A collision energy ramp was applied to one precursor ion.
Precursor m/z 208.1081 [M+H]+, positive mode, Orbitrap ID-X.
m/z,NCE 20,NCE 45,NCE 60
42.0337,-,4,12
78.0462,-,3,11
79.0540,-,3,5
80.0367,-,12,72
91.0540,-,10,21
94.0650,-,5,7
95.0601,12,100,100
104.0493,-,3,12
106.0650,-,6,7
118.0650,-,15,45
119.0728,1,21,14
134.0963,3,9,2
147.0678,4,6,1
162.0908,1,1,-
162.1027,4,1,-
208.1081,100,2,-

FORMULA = C10H13N3O2
SMILES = CN(C)c1cc(C(=O)O)nnc1C1CC1
